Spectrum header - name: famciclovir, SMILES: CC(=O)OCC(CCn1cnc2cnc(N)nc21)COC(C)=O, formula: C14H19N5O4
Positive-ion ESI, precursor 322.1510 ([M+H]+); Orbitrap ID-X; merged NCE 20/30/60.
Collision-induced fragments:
136.0617  100; 322.1512  65; 202.1090  29; 43.0178  23; 280.1410  22; 262.1302  21; 67.0540  17; 85.0647  16
